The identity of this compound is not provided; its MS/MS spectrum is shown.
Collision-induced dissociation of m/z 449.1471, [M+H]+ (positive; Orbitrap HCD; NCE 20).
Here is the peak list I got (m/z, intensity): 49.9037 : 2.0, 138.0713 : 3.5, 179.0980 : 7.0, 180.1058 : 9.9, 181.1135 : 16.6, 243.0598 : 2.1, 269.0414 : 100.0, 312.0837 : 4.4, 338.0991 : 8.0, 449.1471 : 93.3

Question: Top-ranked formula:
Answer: C21H25FN4O2S2
Question: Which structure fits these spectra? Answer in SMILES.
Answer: Cc1[nH]nc(-c2c(C)sc(C)c2S(=O)(=O)N2CCN(c3ccccc3F)CC2)c1C
Question: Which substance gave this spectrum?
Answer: 1-{[4-(3,4-DIMETHYL-1H-PYRAZOL-5-YL)-2,5-DIMETHYLTHIOPHEN-3-YL]SULFONYL}-4-(2-FLUOROPHENYL)PIPERAZINE
